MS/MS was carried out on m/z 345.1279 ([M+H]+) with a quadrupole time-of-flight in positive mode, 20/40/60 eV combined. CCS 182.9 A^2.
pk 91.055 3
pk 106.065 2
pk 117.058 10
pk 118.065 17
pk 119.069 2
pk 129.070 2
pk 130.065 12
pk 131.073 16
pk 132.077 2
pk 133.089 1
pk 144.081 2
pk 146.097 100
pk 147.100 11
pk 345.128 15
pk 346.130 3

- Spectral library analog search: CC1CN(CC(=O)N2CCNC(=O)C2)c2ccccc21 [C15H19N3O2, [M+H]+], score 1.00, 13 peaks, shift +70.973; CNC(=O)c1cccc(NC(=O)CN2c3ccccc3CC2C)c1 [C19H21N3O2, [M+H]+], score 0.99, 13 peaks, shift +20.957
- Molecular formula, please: C18H20N2O3S
- Structure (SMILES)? CC1Cc2ccccc2N1CC(=O)Nc1cccc(S(C)(=O)=O)c1
